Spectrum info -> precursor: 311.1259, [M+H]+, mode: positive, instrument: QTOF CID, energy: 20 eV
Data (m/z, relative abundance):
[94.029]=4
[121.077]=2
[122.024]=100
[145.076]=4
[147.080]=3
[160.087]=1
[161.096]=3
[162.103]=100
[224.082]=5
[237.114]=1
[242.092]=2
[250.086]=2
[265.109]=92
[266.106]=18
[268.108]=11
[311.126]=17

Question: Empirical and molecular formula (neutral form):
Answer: C15H14N6O2
Question: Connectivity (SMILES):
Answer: Cc1ccc(NC(=O)c2cccnc2O)cc1-n1nnnc1C
